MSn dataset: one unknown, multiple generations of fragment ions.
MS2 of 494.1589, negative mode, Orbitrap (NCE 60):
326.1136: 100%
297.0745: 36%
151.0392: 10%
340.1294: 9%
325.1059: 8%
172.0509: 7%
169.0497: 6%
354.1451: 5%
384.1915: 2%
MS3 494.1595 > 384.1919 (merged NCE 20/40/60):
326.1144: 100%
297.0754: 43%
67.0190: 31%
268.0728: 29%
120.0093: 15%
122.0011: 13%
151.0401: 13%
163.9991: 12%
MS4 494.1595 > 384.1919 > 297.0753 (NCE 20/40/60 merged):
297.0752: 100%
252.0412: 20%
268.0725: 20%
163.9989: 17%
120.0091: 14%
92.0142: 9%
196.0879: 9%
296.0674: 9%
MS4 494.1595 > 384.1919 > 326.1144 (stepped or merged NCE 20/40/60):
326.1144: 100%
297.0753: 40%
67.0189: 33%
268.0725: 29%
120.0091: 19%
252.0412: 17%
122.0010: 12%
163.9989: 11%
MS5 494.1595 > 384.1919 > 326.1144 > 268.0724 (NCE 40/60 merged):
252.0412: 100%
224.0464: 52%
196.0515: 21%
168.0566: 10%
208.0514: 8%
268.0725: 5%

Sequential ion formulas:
C22H28N3O8S- -(CH2O4S)-> C21H26N3O4- -(C4H10)-> C17H16N3O4-
1. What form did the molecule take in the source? [M+HCOO]-
2. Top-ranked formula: C21H27N3O6S
3. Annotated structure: CCOc1cc(C(=O)Nc2ccc3c(c2)N(C)S(=O)(=O)N3C)cc(OCC)c1OCC
